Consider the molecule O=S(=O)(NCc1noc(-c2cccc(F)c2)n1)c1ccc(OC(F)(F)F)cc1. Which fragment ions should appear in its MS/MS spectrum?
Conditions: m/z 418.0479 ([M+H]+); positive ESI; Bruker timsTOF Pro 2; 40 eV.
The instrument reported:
189.0277 → 100
224.9832 → 81
161.0214 → 70
95.0297 → 28
123.0245 → 11
177.0162 → 8
179.0314 → 5
177.0466 → 4
123.0359 → 4
147.0481 → 2
